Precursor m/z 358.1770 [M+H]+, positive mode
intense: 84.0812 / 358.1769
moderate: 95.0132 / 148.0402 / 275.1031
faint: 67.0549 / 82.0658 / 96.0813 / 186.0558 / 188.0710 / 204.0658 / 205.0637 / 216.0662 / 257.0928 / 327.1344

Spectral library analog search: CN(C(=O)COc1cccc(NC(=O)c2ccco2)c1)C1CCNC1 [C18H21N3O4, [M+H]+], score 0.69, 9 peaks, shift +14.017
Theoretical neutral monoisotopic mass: 357.1689
Neutral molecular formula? C19H23N3O4
Substructure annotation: amide; secondary amine; benzene ring; piperidine; furan
Inferred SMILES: CN(C(=O)COc1cccc(NC(=O)c2ccco2)c1)C1CCNCC1
Which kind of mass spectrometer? Bruker timsTOF Pro 2
Collision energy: 20/40/60 eV combined
CCS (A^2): 180.5
